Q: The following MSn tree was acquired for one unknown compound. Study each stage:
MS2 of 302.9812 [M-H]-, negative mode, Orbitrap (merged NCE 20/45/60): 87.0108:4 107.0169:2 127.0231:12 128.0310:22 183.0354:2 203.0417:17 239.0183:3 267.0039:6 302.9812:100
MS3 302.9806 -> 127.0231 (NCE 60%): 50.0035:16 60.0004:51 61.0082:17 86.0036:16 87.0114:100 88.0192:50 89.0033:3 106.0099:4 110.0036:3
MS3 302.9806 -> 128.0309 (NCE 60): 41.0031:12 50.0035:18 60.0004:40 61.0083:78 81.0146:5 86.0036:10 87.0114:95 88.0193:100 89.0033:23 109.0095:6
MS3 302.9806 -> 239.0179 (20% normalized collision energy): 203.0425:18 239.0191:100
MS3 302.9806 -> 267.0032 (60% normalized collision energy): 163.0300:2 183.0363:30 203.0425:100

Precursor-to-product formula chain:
C11H6ClF2N2O2S- -(C5H3ClNO2S)-> C6H3F2N-
C11H6ClF2N2O2S- -(C5H2ClNO2S)-> C6H4F2N-
C11H6ClF2N2O2S- -(ClH)-> C11H5F2N2O2S-
{"formula": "C11H7ClF2N2O2S", "smiles": "c1cc(F)c(F)cc1NS(=O)(=O)c1cccnc1Cl"}
